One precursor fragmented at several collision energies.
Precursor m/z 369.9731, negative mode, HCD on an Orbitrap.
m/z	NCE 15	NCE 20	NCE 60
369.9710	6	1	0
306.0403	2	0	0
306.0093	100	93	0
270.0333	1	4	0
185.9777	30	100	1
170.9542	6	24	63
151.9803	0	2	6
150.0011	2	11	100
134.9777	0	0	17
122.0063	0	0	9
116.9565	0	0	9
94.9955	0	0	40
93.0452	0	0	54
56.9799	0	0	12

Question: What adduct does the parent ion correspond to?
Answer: [M-H]-
Question: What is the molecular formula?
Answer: C13H10ClN3O4S2
Question: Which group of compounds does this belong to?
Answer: Amino acids, peptides, and analogues
Question: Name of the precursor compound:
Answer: Lornoxicam
Question: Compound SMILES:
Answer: CN1C(C(=O)Nc2ccccn2)=C(O)c2sc(Cl)cc2S1(=O)=O
